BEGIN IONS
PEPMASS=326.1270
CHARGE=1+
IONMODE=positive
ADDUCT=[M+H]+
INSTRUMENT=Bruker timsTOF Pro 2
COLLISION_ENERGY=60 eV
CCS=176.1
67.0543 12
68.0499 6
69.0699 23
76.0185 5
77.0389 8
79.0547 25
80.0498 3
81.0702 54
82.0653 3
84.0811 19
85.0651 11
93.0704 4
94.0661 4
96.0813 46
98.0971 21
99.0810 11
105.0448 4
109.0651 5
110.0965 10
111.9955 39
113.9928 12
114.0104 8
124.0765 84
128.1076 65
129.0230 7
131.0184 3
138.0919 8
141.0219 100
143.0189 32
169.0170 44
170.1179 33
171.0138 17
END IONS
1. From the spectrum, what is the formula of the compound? C15H20ClN3O3
2. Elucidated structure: O=C(CN1CCCCC1CC(=O)OC)Nc1ccc(Cl)cn1
